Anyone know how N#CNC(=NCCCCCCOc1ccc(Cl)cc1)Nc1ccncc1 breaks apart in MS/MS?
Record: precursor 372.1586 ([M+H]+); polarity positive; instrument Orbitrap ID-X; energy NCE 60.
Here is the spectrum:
<mz_values>55.0541 78.0337 79.0416 95.0603 120.0556 145.0510</mz_values>
<intensity_values>0.07 0.03 0.02 0.93 1.00 0.32</intensity_values>
<label>"C4H7+" "C5H4N+" "C5H5N+" "C5H7N2+" "C6H6N3+" "C7H5N4+"</label>
